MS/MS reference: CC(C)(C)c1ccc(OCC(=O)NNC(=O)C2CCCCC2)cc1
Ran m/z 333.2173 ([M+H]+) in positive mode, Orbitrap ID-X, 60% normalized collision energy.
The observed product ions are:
| m/z | rel. int. |
|---|---|
| 55.054 | 600 |
| 57.070 | 21 |
| 73.039 | 85 |
| 83.085 | 999 |
| 179.129 | 38 |
